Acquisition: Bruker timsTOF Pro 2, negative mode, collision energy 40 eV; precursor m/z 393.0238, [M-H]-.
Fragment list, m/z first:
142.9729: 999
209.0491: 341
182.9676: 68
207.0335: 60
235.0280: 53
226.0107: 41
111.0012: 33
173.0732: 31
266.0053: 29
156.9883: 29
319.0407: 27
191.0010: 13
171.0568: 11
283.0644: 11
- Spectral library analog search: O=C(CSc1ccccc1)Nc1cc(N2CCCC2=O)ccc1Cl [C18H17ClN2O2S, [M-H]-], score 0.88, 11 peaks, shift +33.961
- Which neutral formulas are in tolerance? C18H16Cl2N2O2S (+0.3 ppm), C24H10O4S (+2.8 ppm), C16H6N6O7 (+3.2 ppm), C16H9ClF2N4O4 (+7.7 ppm); 245 CHNOPSFCl formulas within 10 ppm
- Based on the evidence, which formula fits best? C18H16Cl2N2O2S
- Main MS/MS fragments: 209.0491 C10H10ClN2O-; 182.9676 C8H4ClOS-; 142.9729 C6H4ClS-
- Compound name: N-[2-chloro-5-(2-oxopyrrolidin-1-yl)phenyl]-2-[(2-chlorophenyl)sulfanyl]acetamide
- Connectivity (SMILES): c1cccc(Cl)c1SCC(=O)Nc1cc(N2CCCC2=O)ccc1Cl
